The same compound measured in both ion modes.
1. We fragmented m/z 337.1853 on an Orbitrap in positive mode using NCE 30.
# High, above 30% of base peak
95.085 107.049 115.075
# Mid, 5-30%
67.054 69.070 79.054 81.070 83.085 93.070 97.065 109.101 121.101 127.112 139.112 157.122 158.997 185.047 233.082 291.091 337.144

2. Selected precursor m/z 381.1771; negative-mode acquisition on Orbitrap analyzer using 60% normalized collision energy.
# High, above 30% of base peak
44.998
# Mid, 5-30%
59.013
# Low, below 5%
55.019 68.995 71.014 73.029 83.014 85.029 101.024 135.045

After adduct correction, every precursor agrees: 336.1780 from 337.1853 as [M+H]+; 336.1789 from 381.1771 as [M+HCOO]-.
Based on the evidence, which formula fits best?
C15H28O8
For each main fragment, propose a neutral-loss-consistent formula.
from the [M+HCOO]- precursor, 71.014 C3H3O2-, 59.013 C2H3O2-, 44.998 CHO2-
What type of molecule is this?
Fatty acyl glycosides
Annotation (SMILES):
C=CC(CO)C(CCO)CCOC1OC(CO)C(O)C(O)C1O
